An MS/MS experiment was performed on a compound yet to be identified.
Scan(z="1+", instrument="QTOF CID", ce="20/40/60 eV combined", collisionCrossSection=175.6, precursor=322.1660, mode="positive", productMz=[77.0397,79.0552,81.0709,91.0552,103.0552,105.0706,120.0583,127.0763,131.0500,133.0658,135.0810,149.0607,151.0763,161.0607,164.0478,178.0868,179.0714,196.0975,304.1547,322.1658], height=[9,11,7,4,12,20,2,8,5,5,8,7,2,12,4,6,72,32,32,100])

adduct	[M+H]+
fragments	304.1547 C17H22NO4+; 196.0975 C10H14NO3+; 179.0714 C10H11O3+
neutral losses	H2O (water) to 304.1547
diagnostic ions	77.0397 = phenyl
formula	C17H23NO5
rdbe	7
groups	carboxylic acid; amide; methoxy; benzene ring
smiles	COc1cc(C(=O)O)ccc1CCNC(=O)C1CCOC(C)C1
name	3-methoxy-4-{2-[(2-methyloxan-4-yl)formamido]ethyl}benzoic acid
